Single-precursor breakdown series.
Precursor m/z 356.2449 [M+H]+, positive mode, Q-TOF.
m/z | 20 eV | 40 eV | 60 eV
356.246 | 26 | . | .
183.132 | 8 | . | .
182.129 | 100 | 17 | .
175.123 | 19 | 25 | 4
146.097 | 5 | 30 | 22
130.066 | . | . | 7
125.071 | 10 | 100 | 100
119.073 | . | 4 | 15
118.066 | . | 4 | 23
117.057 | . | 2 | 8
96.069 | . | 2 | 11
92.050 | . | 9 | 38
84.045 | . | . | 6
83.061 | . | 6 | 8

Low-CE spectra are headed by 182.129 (C9H16N3O+); high-CE spectra are headed by 125.071 (C6H9N2O+).
1. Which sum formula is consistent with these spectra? C20H29N5O
2. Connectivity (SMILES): CN1CCOC(CNC(c2cccnc2)C2CCC2)C1c1cncn1C
3. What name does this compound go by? [cyclobutyl(pyridin-3-yl)methyl]({[(2S,3S)-4-methyl-3-(1-methyl-1H-imidazol-5-yl)morpholin-2-yl]methyl})amine
